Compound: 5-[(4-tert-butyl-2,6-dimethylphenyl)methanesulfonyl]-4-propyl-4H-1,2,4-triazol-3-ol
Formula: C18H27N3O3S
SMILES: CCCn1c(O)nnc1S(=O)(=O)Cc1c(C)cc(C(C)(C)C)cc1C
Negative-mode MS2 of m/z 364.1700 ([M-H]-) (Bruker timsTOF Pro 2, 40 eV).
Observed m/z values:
abundant: [63.9632	175.1494]
less abundant: [141.0546]
low abundance: [125.0601	239.1174]
CCS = 190.9
